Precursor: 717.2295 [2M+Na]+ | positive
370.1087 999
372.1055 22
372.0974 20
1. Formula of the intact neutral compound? C18H21NO4S
2. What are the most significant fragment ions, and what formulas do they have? 370.1087 C18H21NNaO4S+
3. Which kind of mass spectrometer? Bruker timsTOF Pro 2
4. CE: 20 eV
5. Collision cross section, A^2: 261.1
